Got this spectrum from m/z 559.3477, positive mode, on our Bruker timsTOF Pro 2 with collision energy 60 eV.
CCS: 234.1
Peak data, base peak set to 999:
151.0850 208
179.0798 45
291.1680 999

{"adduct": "[2M+Na]+", "neutral_mass": "268.1787", "formula": "C14H24N2O3", "precursor_ion": "C28H48N4NaO6+", "fragments": "291.1680 C14H24N2NaO3+, 179.0798 C7H12N2NaO2+, 151.0850 C6H12N2NaO+", "groups": "amide; lactam; alcohol", "smiles": "CN1CCCN(C(=O)C(O)C2CCCCC2)CC1=O", "name": "4-(2-cyclohexyl-2-hydroxyacetyl)-1-methyl-1,4-diazepan-2-one"}
